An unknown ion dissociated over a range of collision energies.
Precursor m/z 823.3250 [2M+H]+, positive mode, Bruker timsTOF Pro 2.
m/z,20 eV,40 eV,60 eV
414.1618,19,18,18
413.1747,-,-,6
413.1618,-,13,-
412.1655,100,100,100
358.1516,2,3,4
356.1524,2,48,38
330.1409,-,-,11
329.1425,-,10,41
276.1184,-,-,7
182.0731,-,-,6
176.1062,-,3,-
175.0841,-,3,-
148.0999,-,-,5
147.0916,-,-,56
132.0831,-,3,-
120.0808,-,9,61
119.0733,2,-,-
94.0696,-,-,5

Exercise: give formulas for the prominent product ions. 412.1655 C20H23ClN7O+, 147.0916 C9H11N2+, 120.0808 C8H10N+
Molecular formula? C20H22ClN7O
Predicted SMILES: Cc1c(Cl)ccc2c1N(C(=O)C1CCN(c3ccc4nnnn4n3)CC1)CCC2
